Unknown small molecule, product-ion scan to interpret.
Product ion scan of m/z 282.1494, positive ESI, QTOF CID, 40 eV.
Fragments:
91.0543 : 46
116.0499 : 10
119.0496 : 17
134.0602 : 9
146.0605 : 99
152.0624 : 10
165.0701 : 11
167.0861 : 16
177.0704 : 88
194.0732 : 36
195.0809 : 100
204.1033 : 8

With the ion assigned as [M+H]+, the free molecule has mass 282.1494 - 1.0073 = 281.1421.
With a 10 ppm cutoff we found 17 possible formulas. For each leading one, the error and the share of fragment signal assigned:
C18H19NO2 +1.9 ppm, 98%
C8H17F2N7O2 +3.4 ppm, 78%
C11H16FN7O +7.4 ppm, 98%
Parsimony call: C18H19NO2 (+1.9 ppm, RDBE 10) beats C11H16FN7O, which covers the fragments equally but needs more heteroatom kinds.
Product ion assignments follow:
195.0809 C14H11O+, loss of C4H9NO
194.0732 C14H10O+, loss of C4H10NO
177.0704 C14H9+, loss of C4H11NO2
146.0605 C9H8NO+, loss of C9H12O
91.0543 C7H7+, loss of C11H13NO2; benzyl/tropylium
Here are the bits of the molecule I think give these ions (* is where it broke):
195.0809 *C(=O)c1ccccc1Cc1ccccc1
194.0732 *C(=O)c1ccccc1Cc1ccccc1
91.0543 *Cc1ccccc1
Structure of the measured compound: [1-(2-benzylbenzoyl)azetidin-3-yl]methanol, C18H19NO2, C1C(CO)CN1C(=O)c1ccccc1Cc1ccccc1.
